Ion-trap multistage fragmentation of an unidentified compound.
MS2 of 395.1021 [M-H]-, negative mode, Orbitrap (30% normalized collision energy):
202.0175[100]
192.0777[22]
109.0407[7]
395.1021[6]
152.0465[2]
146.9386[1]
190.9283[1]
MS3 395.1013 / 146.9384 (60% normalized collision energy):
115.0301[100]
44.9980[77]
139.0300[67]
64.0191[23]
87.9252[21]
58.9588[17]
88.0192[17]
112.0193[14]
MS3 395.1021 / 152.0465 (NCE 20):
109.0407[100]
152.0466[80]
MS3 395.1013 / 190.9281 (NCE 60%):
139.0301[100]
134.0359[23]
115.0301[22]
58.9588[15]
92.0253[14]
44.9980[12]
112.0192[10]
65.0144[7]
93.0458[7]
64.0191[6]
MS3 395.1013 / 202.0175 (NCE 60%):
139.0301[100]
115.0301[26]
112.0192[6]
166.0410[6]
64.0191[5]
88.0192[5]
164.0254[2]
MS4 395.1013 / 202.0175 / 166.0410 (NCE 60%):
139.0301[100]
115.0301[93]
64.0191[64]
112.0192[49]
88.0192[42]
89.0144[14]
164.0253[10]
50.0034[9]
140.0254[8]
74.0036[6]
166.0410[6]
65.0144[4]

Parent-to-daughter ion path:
C19H16ClN6O2-, minus C13H10ClN3 gives C6H6N3O2-
C19H16ClN6O2-, minus C9H11N3O2 gives C10H5ClN3-, minus ClH gives C10H4N3-
What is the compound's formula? C19H17ClN6O2. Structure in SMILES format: CC(=O)c1cc(C(=O)NC(C)Cn2ccc(-c3ccc(C#N)c(Cl)c3)n2)[nH]n1.
